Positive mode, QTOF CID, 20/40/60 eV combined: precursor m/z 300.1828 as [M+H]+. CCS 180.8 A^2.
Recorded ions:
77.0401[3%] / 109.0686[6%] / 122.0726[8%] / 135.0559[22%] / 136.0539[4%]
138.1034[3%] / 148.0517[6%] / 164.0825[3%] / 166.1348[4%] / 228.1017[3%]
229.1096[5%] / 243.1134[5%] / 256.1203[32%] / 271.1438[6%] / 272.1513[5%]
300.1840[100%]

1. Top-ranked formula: C16H21N5O
2. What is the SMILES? c1(N(CC)CC)ccc(NC(=O)c2cc(C3CC3)[nH]n2)cn1
